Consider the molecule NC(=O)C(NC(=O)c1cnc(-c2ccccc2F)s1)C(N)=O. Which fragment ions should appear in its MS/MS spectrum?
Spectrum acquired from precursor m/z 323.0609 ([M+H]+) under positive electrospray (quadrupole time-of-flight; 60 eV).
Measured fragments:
102.0339,66 109.0107,48
114.0341,146 116.0497,71
122.0406,704 130.0405,56
133.0114,73 134.0072,76
139.0011,903 141.0454,118
152.0087,288 158.0059,237 [C9H4NS+]
159.0141,182 178.0125,342 [C9H5FNS+]
179.0203,523 180.0279,976 [C9H7FNS+]
185.0168,96 [C10H5N2S+] 205.0238,282 [C10H6FN2S+]
223.0332,42 [C10H8FN2OS+] 233.0184,999 [C11H6FN2OS+]
Collision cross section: 172.8
